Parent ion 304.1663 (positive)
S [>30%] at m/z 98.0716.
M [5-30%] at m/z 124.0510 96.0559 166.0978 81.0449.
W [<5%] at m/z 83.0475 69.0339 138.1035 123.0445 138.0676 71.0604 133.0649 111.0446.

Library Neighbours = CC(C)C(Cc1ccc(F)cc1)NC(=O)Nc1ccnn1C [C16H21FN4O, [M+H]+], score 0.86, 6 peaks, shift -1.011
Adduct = [M+H]+
Candidate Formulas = C16H21N3O3 (+2.4 ppm), C14H26NO4P (-3.0 ppm), C16H24ClF2N (+8.2 ppm); 20 CHNOPSFCl formulas within 10 ppm
Formula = C16H21N3O3
Fragments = 166.0978 C8H12N3O+; 124.0510 C5H6N3O+; 98.0716 C4H8N3+; 96.0559 C4H6N3+; 81.0449 C4H5N2+
Smiles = CCOc1ccccc1OCCCC(=O)Nc1ccnn1C
Instrument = Bruker timsTOF Pro 2
Collision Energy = 40 eV
Ccs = 168.8
